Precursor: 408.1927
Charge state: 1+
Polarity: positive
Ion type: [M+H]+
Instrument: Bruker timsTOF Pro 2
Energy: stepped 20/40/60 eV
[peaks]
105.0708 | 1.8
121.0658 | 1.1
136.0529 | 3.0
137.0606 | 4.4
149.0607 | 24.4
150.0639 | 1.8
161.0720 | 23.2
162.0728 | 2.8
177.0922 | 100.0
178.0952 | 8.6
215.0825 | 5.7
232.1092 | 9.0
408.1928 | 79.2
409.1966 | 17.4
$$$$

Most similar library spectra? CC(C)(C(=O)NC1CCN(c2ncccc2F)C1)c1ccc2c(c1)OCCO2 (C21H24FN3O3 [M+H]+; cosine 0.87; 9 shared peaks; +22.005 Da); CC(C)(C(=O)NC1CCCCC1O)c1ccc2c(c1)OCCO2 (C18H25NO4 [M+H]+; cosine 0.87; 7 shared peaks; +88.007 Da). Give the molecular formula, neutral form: C23H25N3O4. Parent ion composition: C23H26N3O4+. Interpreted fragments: 177.0922 C11H13O2+; 161.0720 C9H9N2O+; 149.0607 C9H9O2+. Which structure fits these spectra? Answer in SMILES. Cc1cccc2c(=O)n(CCC(=O)NC(C)(C)c3ccc4c(c3)OCCO4)cnc12.
